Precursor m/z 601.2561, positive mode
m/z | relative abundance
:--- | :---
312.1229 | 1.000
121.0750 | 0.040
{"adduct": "[2M+Na]+", "formula": "C14H16FN5O", "precursor_ion": "C28H32F2N10NaO2+", "fragments": "312.1229 C14H16FN5NaO+", "smiles": "N1(C(=O)c2cn(-c3ccc(F)cc3)nn2)CCC(CN)C1", "name": "1-{1-[1-(4-fluorophenyl)-1H-1,2,3-triazole-4-carbonyl]pyrrolidin-3-yl}methanamine", "instrument": "Bruker timsTOF Pro 2", "collision_energy": "60 eV", "ccs": "261.6"}
